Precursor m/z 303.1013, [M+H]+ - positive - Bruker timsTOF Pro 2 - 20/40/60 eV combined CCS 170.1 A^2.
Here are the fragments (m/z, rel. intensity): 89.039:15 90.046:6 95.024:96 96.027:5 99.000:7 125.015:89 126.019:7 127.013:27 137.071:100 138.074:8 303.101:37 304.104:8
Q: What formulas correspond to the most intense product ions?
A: 125.015 C7H6Cl+; 89.039 C7H5+
Q: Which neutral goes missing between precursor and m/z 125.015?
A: C8H10N4O
Q: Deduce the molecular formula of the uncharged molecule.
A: C15H15ClN4O
Q: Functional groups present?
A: benzene ring; pyrazole; aryl chloride
Q: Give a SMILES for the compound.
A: CCCn1cc(-c2nc(Cc3ccccc3Cl)no2)cn1
